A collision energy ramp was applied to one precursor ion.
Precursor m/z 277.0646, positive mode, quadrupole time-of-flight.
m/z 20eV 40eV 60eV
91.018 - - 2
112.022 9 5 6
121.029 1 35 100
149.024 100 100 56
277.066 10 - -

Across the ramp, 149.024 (C8H5O3+) is the base peak at the low end and 121.029 (C7H5O2+) at the high end.
What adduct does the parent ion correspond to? [M+H]+
Annotate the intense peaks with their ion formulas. 149.024 C8H5O3+; 121.029 C7H5O2+
MolecularFormula: C13H12N2O3S
Inferred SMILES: CC(NC(=O)c1ccc2c(c1)OCO2)c1nccs1
